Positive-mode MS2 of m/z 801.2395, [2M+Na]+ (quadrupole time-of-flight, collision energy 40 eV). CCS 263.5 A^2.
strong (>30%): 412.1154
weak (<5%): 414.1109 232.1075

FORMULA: C18H20ClN5O3
GROUPS: amide, imide, tertiary amine, urea, benzene ring, piperidine, aryl chloride
SMILES: O=C(CN1CCCC(c2nc(-c3ccc(Cl)cc3)no2)C1)N1CCNC1=O
